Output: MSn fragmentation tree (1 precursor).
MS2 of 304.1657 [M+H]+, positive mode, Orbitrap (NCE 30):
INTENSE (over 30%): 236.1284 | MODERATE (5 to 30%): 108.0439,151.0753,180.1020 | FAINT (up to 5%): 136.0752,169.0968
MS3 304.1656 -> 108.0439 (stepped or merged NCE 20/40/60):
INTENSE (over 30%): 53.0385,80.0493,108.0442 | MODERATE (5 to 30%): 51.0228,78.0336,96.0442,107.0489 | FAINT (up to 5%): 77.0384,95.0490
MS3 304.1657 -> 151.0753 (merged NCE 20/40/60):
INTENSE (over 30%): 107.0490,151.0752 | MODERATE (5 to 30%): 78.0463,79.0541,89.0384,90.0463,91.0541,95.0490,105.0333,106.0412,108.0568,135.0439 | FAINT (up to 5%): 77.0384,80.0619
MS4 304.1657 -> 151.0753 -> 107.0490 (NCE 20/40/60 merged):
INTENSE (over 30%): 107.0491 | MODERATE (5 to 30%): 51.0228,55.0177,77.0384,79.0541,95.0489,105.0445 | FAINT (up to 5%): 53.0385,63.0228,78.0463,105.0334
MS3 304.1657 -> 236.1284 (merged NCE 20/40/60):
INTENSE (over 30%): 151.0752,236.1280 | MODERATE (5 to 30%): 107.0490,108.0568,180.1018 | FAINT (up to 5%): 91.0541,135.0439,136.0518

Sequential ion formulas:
C16H22N3O3+ -(C7H11N3O)-> C9H11O2+ -(C2H4O)-> C7H7O+
C16H22N3O3+ -(C3H4N2)-> C13H18NO3+
Formula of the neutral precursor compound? C16H21N3O3. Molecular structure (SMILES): COc1ccc(CC(=O)NCCCn2ccnc2)cc1OC.
